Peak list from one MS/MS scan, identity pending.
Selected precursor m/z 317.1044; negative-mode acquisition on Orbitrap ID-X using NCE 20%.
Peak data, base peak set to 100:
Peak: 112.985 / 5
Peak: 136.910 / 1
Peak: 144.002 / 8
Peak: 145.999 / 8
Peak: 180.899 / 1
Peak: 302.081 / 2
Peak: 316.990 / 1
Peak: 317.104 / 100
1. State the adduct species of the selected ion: [M-H]-
2. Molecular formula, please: C18H14N4O2
3. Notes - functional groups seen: methoxy, benzene ring, pyrimidine
4. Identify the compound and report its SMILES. COc1cccc(-c2cc(=O)n3[nH]c(-c4ccccc4)nc3n2)c1
